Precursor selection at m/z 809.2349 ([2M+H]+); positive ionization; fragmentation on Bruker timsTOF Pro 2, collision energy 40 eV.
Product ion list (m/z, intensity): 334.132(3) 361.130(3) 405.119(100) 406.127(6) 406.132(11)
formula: C21H16N4O5
fragments: 405.119 C21H17N4O5+, 361.130 C20H17N4O3+
smiles: COc1ccc(-c2nn3c(nc2=O)-c2ccccc2N2C(=O)CCC23C(=O)O)cc1
